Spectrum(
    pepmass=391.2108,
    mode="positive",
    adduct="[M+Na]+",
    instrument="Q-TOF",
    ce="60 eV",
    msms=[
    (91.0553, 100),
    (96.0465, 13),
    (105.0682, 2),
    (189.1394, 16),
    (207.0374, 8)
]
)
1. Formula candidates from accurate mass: C13H30ClFN8O (+0.2 ppm), C21H28N4O2 (+1.0 ppm), C11H29FN10OS (-4.0 ppm), C17H34ClFN2O3 (-7.1 ppm); 40 CHNOPSFCl formulas within 10 ppm
2. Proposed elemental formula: C21H28N4O2
3. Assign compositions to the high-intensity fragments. 189.1394 C12H17N2+; 91.0553 C7H7+
4. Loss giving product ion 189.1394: C9H11N2NaO2
5. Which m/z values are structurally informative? 91.0553 = benzyl/tropylium
6. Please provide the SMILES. CN(Cc1noc(C2CCCCC2)n1)C1CCN(Cc2ccccc2)C1=O
